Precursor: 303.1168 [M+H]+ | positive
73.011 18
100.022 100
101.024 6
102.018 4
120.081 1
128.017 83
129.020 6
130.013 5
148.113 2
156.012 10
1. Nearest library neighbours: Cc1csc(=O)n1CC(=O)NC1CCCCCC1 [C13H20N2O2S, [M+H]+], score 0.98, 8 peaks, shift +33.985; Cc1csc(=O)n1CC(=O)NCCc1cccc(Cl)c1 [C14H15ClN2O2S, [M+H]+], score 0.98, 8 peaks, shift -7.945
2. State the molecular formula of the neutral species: C16H18N2O2S
3. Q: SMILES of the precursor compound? c1cc2c(cc1C)CCCN2C(=O)Cn1c(C)csc1=O
4. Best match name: 4-methyl-3-[2-(6-methyl-1,2,3,4-tetrahydroquinolin-1-yl)-2-oxoethyl]-2,3-dihydro-1,3-thiazol-2-one
5. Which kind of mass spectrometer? Bruker timsTOF Pro 2
6. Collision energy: 40 eV
7. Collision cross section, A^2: 165.0
